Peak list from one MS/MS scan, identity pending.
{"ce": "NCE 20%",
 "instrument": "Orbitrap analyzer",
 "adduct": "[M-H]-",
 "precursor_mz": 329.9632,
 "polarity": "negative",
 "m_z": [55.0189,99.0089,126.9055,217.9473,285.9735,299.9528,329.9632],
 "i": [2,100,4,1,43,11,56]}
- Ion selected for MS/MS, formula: C11H9INO3-
- Is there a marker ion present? 126.9055 = iodide
- Molecular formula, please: C11H10INO3
- Functional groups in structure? carboxylic acid; lactam; benzene ring
- Any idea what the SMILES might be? O=C(O)C1CC(=O)N(c2ccc(I)cc2)C1
